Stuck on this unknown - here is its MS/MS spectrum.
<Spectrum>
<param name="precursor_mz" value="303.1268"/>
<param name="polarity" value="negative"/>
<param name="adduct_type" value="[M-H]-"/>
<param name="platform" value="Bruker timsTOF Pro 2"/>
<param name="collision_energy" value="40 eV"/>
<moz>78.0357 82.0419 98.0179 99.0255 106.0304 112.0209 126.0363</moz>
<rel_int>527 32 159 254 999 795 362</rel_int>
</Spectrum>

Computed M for [M-H]-: 303.1268 + 1.0073 = 304.1341
Taking C15H17FN4O2 from the 35 candidates at 10 ppm (+1.7 ppm error, RDBE 9).
Fragment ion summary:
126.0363 C6H5FNO-, loss of C9H11N3O
112.0209 C5H3FNO-, loss of C10H13N3O
Observed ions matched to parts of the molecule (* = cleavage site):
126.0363 *Cn1cc(F)ccc1=O
112.0209 *n1cc(F)ccc1=O
The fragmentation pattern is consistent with O=C(Cn1cc(F)ccc1=O)Nc1ccnn1C1CCCC1, formula C15H17FN4O2.
